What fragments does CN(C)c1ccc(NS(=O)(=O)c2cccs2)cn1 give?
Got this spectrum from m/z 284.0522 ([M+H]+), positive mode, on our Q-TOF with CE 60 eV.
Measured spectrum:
strong (>30%): 95.0607 [C5H7N2+] 110.0842 122.0719 [C6H8N3+]
medium (5-30%): 68.0496 80.0497 [C5H6N+] 81.0448 107.0485
weak (<5%): 78.0341 [C5H4N+] 82.0653 93.0447 [C5H5N2+] 94.0521 [C5H6N2+] 109.0762 [C6H9N2+]
